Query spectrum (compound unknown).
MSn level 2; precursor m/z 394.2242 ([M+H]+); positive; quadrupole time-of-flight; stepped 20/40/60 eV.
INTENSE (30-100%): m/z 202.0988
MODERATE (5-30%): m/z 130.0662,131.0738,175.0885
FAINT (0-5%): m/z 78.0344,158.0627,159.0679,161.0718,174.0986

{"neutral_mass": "393.2165", "precursor_ion": "C22H28N5O2+", "fragments": "202.0988 C11H12N3O+, 175.0885 C10H11N2O+, 131.0738 C9H9N+, 130.0662 C9H8N+", "formula": "C22H27N5O2", "rdbe": "12", "groups": "methoxy, tertiary amine, aniline nitrogen, benzene ring, pyridine, piperazine, pyrazole", "smiles": "COc1cccc(N2CCN(Cc3c(C)nn(C)c3Oc3cccnc3)CC2)c1"}
